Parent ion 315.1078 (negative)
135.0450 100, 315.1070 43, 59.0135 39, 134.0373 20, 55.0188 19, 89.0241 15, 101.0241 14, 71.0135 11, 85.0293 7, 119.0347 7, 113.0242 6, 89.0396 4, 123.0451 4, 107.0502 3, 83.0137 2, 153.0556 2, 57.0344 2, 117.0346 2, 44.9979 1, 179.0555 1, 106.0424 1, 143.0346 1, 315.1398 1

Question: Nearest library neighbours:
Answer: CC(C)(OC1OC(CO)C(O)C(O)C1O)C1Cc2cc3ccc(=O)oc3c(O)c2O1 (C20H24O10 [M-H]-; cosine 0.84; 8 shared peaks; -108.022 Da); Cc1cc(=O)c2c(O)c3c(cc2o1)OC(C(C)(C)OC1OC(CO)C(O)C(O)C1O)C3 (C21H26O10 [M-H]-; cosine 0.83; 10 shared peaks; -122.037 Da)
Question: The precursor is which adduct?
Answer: [M-H]-
Question: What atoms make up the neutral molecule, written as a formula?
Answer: C14H20O8
Question: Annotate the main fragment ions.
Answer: 135.0450 C8H7O2-, 134.0373 C8H6O2-, 59.0135 C2H3O2-
Question: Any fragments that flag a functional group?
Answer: 113.0242 = hexuronic-acid or hexose ring fragment; 59.0135 = acetate or sugar cross-ring ion
Question: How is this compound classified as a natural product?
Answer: Shikimates and Phenylpropanoids; Phenylethanoids (C6-C2)
Question: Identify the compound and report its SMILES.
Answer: Oc1cc(CCOC2OC(CO)C(O)C(O)C2O)ccc1O
Question: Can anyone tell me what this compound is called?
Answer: dopaol beta-D-glucoside
Question: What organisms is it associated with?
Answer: Sargentodoxa cuneata, Marchantia polymorpha, Aconitum napellus, Syringa reticulata and others
Question: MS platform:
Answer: Orbitrap ID-X, MSn scans merged into one pseudo-MS2
Question: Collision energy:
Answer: stepped or merged NCE 20/30/40/60
